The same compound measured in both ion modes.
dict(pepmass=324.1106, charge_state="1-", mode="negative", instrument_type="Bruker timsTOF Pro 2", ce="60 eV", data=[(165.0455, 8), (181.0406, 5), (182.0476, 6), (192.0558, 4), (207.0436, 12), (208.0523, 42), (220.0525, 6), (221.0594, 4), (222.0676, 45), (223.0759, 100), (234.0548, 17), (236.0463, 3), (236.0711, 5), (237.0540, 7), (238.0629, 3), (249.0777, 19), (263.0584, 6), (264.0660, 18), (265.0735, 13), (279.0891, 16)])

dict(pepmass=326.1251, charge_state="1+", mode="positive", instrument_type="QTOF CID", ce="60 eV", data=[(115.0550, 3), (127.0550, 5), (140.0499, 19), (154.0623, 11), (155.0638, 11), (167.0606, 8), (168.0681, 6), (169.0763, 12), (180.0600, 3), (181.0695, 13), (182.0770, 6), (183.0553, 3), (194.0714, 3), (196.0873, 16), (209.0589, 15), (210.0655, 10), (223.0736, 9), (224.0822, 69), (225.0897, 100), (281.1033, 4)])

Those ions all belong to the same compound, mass 325.1179 from 324.1106 as [M-H]-; 325.1178 from 326.1251 as [M+H]+.
formula	C16H15N5O3
fragments	from the [M-H]- precursor, 279.0891 C15H11N4O2-; 265.0735 C14H9N4O2-; 249.0777 C14H9N4O-; 222.0676 C13H8N3O-; 208.0523 C12H6N3O-
smiles	Cn1c(=O)[nH]c2ncc(-c3cccc(C(=O)NCC(N)=O)c3)cc21
